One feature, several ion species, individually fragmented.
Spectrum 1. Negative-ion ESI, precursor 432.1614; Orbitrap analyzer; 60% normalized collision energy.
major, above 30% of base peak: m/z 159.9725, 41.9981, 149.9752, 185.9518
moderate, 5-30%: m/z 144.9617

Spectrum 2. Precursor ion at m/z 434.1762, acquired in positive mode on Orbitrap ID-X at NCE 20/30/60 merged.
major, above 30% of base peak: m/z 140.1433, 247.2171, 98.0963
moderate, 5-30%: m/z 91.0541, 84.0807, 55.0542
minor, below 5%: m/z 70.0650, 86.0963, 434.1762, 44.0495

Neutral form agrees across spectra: 433.1687 from 432.1614 as [M-H]-; 433.1689 from 434.1762 as [M+H]+.
Q: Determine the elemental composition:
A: C23H29Cl2N3O
Q: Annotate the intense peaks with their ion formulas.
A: from the [M-H]- precursor, 185.9518 C7H2Cl2NO-, 159.9725 C6H4Cl2N-, 149.9752 C7HClNO-, 144.9617 C6H3Cl2-, 41.9981 CNO-
Q: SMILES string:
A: CCCCN1CCC(N(Cc2ccccc2)C(=O)Nc2ccc(Cl)c(Cl)c2)CC1
Q: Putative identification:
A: NAcM-OPT
